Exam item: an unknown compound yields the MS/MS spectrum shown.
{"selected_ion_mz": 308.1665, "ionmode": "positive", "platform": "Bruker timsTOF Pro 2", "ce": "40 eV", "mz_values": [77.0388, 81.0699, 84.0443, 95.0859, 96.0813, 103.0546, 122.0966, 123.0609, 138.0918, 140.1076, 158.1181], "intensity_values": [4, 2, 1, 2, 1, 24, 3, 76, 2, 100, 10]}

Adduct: [M+H]+
Neutral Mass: 307.1584
Precursor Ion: C17H23FNO3+
Diagnostic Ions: 77.0388 = phenyl
Formula: C17H22FNO3
Groups: carboxylic acid, amide, benzene ring, piperidine, aryl fluoride
Smiles: CC(C(=O)N1CCCCC1CCC(=O)O)c1ccccc1F
